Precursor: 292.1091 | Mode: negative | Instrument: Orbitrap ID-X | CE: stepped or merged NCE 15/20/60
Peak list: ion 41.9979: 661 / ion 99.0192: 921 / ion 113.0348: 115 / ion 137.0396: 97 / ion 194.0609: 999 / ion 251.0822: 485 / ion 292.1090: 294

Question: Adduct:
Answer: [M-H]-
Question: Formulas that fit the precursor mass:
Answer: C17H15N3O2 (-0.2 ppm), C10H15N9S (-2.5 ppm), C14H16FN3O3 (-4.1 ppm); 14 CHNOPSFCl formulas within 5 ppm
Question: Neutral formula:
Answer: C14H16FN3O3
Question: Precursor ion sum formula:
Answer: C14H15FN3O3-
Question: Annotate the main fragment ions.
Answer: 113.0348 C4H5N2O2-; 41.9979 CNO-
Question: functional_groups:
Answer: alcohol; urea; benzene ring; aryl fluoride
Question: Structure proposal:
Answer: Cc1nocc1NC(=O)NCC(C)(O)c1ccc(F)cc1
